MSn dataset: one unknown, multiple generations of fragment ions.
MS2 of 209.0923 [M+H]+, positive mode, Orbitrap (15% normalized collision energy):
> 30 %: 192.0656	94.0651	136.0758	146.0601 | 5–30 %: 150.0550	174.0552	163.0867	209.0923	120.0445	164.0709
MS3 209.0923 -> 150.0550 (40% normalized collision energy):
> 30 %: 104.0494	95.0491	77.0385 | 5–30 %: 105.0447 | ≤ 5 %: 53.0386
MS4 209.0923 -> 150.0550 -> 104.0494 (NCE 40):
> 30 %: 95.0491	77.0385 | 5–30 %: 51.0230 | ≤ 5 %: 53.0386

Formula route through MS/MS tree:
C10H13N2O3+ -(C2H5NO)-> C8H8NO2+ -(CH2O2)-> C7H6N+
Candidate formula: C10H12N2O3
Compound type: Organooxygen compounds / Carbonyl compounds
Predicted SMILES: c1(C(=O)CC(N)C(=O)O)ccccc1N
State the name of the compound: kynurenine
